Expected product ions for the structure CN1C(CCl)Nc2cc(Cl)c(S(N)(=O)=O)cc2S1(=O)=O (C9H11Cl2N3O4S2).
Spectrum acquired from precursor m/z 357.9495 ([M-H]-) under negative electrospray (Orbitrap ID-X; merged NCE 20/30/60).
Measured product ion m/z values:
<masses>77.965 158.072 164.014 189.974 194.048 208.018 222.033 258.010 321.971 357.947</masses>
<heights>0.09 0.10 0.09 0.05 0.22 0.07 0.12 0.28 1.00 0.16</heights>
<ion>"NO2S-" "" "" "C6H5ClNO2S-" "" "C8H6N3O2S-" "C9H8N3O2S-" "C9H9ClN3O2S-" "C9H9ClN3O4S2-" "C9H10Cl2N3O4S2-"</ion>
